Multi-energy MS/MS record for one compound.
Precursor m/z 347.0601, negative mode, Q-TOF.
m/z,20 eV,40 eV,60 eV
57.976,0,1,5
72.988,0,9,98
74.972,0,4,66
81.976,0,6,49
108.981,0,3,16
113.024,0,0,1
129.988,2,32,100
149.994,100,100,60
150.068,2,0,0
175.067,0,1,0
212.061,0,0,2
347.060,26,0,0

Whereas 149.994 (C3H2F2N3S-) is the most intense fragment under gentle conditions, 129.988 (C3HFN3S-) prevails under harsh ones.
adduct: [M-H]-
fragments: 149.994 C3H2F2N3S-; 129.988 C3HFN3S-
formula: C13H12F4N4OS
smiles: C(F)(F)c1nnc(NC(=O)NC(CC)c2cc(F)ccc2F)s1
name: 3-[5-(difluoromethyl)-1,3,4-thiadiazol-2-yl]-1-[1-(2,5-difluorophenyl)propyl]urea
